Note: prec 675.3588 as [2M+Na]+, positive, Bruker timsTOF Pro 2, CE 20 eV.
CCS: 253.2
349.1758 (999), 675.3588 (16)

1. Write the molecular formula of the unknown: C17H22N6O
